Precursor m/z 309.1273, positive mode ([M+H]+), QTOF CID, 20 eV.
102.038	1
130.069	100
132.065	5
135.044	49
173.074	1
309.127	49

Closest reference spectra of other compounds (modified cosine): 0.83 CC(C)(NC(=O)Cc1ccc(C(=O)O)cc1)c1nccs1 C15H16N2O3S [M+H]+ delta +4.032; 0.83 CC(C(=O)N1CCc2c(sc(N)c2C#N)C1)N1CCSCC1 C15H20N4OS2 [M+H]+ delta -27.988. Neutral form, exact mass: 308.1195. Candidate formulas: C15H17F5O (+0.2 ppm), C15H20N2O3S (+1.8 ppm), C16H13FN6 (+4.7 ppm), C12H19ClF2N4O (-4.9 ppm), C15H17FN2O4 (+9.0 ppm); 42 CHNOPSFCl formulas within 10 ppm. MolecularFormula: C15H20N2O3S. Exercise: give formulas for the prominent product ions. 135.044 C8H7O2+, 130.069 C6H12NS+. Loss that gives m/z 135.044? C7H14N2OS. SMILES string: CC(C(=O)NCc1ccc2c(c1)OCO2)N1CCSCC1. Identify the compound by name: N-[(1,3-dioxaindan-5-yl)methyl]-2-(thiomorpholin-4-yl)propanamide.
